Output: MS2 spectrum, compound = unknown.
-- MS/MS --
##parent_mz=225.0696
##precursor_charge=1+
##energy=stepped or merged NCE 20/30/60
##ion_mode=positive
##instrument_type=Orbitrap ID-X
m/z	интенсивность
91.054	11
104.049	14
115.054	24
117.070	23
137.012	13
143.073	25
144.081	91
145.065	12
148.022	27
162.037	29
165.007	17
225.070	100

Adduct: [M+H]+
Formula: C10H12N2O2S
Smiles: O=S1(=O)NC2CCCN2c2ccccc21
